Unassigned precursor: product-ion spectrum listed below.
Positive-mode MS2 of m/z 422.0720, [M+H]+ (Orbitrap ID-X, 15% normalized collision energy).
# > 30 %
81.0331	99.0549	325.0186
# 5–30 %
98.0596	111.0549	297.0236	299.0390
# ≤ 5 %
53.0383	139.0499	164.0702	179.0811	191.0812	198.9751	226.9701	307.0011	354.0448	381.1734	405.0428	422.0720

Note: [M+H]+ assumed; M = 422.0720 - 1.0073 = 421.0647 Da.
Elemental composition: C18H20BrN3O4, +2.4 ppm, RDBE 10.
The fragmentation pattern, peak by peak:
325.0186 C13H14BrN2O3+, loss of C5H7NO
111.0549 C5H7N2O+, loss of C13H14BrNO3
99.0549 C4H7N2O+, loss of C14H14BrNO3
98.0596 C5H8NO+, loss of C13H13BrN2O3
81.0331 C5H5O+, loss of C13H16BrN3O3
Assign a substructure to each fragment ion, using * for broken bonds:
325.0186 *C(=O)CC(C)=NNC(=O)COc1ccc(C)cc1Br
98.0596 *NCc1ccco1
81.0331 *Cc1ccco1
These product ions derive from CC(CC(=O)NCc1ccco1)=NNC(=O)COc1ccc(C)cc1Br, molecular formula C18H20BrN3O4.
This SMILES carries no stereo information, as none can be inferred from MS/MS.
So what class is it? Benzenoids / Phenol ethers
